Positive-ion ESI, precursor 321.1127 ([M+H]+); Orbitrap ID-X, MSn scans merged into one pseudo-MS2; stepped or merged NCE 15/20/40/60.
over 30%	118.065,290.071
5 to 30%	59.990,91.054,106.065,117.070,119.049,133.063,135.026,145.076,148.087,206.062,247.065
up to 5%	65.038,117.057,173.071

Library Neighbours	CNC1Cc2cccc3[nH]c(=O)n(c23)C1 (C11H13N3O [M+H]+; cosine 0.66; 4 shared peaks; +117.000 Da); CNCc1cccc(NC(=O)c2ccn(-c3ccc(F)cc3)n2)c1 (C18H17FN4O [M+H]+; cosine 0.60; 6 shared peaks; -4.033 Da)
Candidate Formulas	C13H16N6O2S (-0.4 ppm), C13H22ClN2O3P (-0.7 ppm), C14H17N4O3P (+5.0 ppm); 33 CHNOPSFCl formulas within 5 ppm
Formula	C13H16N6O2S
Precursor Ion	C13H17N6O2S+
Fragments	290.071 C12H12N5O2S+; 247.065 C11H11N4OS+; 91.054 C7H7+; 59.990 CH2NS+
Neutral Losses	CH5N (methylamine) to 290.071
Smiles	CNC(=O)NC(=O)CSc1nnc(-c2ccc(C)cc2)n1N
